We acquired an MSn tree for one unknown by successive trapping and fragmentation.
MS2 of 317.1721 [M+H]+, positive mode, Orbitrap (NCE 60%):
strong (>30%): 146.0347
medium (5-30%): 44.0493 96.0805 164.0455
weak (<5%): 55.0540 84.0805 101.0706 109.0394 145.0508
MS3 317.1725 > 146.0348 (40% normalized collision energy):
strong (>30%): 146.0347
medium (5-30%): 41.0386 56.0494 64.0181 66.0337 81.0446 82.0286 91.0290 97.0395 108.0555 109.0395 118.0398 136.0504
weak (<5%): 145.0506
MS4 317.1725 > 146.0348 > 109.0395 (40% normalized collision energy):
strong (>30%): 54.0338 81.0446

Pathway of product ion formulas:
C15H21N6O2+ -(C8H17N3O)-> C7H4N3O+
What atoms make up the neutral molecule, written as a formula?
C15H20N6O2
Structural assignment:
CNC(=O)CN1CCC(NC(=O)c2cnn3cccnc23)CC1
